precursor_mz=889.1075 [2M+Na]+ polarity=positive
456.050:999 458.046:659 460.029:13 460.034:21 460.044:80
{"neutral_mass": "433.0596", "formula": "C20H17Cl2N3O4", "instrument": "Bruker timsTOF Pro 2", "collision_energy": "40 eV", "ccs": "278.0"}
